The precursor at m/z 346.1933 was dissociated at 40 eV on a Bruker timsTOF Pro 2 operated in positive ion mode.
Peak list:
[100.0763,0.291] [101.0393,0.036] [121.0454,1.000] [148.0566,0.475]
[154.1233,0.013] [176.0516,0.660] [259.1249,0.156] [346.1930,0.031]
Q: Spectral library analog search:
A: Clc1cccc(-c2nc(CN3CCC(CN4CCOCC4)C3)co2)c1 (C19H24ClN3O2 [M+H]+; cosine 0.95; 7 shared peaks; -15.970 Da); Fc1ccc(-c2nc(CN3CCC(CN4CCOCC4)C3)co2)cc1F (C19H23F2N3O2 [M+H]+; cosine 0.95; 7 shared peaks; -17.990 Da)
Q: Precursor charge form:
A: [M+H]+
Q: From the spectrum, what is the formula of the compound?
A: C19H24FN3O2
Q: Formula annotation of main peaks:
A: 259.1249 C15H16FN2O+, 176.0516 C10H7FNO+, 148.0566 C9H7FN+, 100.0763 C5H10NO+
Q: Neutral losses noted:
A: C4H9NO (morpholine) to 259.1249
Q: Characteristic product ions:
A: 100.0763 = methylene-morpholinium
Q: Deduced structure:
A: Fc1ccc(-c2nc(CN3CCC(CN4CCOCC4)C3)co2)cc1
